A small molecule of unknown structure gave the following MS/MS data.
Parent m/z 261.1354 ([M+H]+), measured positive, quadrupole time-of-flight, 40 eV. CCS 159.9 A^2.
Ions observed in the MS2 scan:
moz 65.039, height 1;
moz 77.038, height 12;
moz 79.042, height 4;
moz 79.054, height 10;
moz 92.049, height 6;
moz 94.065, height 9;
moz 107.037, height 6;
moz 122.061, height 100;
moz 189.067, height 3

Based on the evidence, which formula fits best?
C13H16N4O2
Inferred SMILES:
CCOc1cc(NCc2cccc(OC)n2)ncn1
